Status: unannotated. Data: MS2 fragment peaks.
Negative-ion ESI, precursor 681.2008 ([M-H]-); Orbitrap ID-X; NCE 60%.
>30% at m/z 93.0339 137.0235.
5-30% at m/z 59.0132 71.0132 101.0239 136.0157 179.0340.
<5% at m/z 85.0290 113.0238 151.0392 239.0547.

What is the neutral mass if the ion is [M-H]-? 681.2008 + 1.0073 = 682.2081 Da.
649 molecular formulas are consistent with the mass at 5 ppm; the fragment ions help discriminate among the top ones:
C23H39FN2O20 +0.1 ppm, 100%
C37H35N2O9P +0.1 ppm, 100%
C33H40F2O9S2 -0.2 ppm, 100%
C27H34N6O15 -0.2 ppm, 100%
C31H38O17 -4.1 ppm, 100%
Candidate C31H38O17 preferred (-4.1 ppm, RDBE 13); candidates such as C27H34N6O15 achieve the same coverage only with more heteroatom kinds.
Main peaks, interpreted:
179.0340 C9H7O4-, loss of C22H30O13; caffeate
137.0235 C7H5O3-, loss of C24H32O14
136.0157 C7H4O3-, loss of C24H33O14
93.0339 C6H5O-, loss of C25H32O16
71.0132 C3H3O2-, loss of C28H34O15
The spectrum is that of Tenuifoliside A, C31H38O17, SMILES COc1cc(C=CC(=O)OC2C(O)C(CO)OC2(CO)OC2OC(COC(=O)c3ccc(O)cc3)C(O)C(O)C2O)cc(OC)c1OC.
Taxa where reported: Polygala tenuifolia, Polygala sibirica
